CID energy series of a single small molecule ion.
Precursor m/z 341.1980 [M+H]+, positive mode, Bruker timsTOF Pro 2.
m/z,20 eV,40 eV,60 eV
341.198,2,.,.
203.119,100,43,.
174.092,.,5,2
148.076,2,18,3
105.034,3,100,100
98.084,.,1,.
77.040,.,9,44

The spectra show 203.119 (C12H15N2O+) as the strongest signal at low energy, with 105.034 (C7H5O+) taking its place at high energy.
Composition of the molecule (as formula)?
C19H24N4O2
Enter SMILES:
O=C(c1ccccc1)N1CCN(Cc2nc(C3CCCC3)no2)CC1
Q: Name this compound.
1-benzoyl-4-[(3-cyclopentyl-1,2,4-oxadiazol-5-yl)methyl]piperazine
